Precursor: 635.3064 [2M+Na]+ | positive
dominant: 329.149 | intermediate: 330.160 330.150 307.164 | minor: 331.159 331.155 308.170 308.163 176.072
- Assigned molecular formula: C16H22N2O4
- Propose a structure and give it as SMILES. CCCCC(NC(=O)c1cc(NC(C)=O)ccc1C)C(=O)O
- Instrument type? Bruker timsTOF Pro 2
- CE: 20 eV
- CCS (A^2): 241.6
